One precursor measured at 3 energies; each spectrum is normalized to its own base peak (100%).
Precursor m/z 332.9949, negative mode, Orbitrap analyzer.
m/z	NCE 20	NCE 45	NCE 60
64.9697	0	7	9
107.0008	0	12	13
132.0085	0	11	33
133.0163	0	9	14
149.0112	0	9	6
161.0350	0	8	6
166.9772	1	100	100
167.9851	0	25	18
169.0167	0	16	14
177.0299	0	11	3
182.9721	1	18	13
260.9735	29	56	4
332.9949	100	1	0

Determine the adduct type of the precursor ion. [M-H]-. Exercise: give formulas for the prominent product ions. 260.9735 C8H6ClN2O4S-; 167.9851 C7H3ClNO2-; 132.0085 C7H2NO2-. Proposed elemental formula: C11H11ClN2O6S. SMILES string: CN(CCC(=O)O)S(=O)(=O)c1cc2oc(=O)[nH]c2cc1Cl.
